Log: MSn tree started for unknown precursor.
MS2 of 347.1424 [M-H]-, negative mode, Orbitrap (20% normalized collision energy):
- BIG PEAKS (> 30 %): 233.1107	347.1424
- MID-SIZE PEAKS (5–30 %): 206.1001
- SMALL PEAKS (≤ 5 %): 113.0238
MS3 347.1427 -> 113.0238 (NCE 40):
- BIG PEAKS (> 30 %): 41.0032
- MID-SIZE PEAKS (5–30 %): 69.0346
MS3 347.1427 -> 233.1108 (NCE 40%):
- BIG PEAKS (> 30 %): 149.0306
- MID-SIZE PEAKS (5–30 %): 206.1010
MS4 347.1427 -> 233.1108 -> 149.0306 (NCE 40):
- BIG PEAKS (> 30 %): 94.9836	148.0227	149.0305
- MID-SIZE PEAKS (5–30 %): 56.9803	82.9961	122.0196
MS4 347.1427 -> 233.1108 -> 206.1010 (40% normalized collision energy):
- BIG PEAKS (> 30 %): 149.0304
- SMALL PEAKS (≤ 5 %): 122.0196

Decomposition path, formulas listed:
C18H23N2O3S- -(C13H18N2S)-> C5H5O3-
C18H23N2O3S- -(C5H6O3)-> C13H17N2S- -(C5H10N)-> C8H7NS-
C18H23N2O3S- -(C5H6O3)-> C13H17N2S- -(CHN)-> C12H16NS-
{"formula": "C18H24N2O3S", "name": "5-[(6-tert-butyl-3-cyano-4,5,6,7-tetrahydro-1-benzothiophen-2-yl)amino]-5-oxopentanoic acid", "smiles": "CC(C)(C)C1CCc2c(sc(NC(=O)CCCC(=O)O)c2C#N)C1"}
